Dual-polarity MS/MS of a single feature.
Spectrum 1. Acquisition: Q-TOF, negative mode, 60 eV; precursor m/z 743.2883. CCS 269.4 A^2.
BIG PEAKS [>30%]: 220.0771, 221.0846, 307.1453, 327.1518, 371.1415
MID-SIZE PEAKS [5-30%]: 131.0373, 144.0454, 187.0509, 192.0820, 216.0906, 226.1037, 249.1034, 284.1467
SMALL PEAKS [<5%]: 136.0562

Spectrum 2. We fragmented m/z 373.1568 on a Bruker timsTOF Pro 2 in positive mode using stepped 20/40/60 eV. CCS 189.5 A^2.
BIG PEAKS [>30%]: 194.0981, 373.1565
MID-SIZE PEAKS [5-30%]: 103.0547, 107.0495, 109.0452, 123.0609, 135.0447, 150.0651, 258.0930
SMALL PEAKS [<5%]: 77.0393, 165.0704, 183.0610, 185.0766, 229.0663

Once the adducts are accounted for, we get 372.1478 from 743.2883 as [2M-H]-; 372.1495 from 373.1568 as [M+H]+.
formula: C20H21FN2O4
fragments: from the [2M-H]- precursor, 371.1415 C20H20FN2O4-; 307.1453 C19H19N2O2-; 226.1037 C15H13FN-; 220.0771 C15H10NO-; 144.0454 C9H6NO-
smiles: O=C(O)c1ccc(CNC(=O)C(c2ccccc2F)N2CCOCC2)cc1
